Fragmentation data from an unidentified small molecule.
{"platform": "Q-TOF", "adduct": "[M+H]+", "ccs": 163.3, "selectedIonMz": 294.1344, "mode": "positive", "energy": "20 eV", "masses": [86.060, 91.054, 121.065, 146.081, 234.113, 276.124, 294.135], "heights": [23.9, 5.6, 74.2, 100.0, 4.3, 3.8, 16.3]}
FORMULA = C15H19NO5
SMILES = COc1ccccc1CC(=O)N1CCOCC1CC(=O)O
